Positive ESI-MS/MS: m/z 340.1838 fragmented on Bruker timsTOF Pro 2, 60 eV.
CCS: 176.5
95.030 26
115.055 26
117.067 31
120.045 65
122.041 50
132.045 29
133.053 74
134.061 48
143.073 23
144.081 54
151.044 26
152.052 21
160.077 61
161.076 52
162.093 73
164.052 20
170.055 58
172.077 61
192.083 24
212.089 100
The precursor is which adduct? [M+H]+
What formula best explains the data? C17H23F2N3O2
Structure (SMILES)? CC1(NC(=O)NC2CCN(c3ccccc3OC(F)F)C2)CCC1
What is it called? 1-{1-[2-(difluoromethoxy)phenyl]pyrrolidin-3-yl}-3-(1-methylcyclobutyl)urea
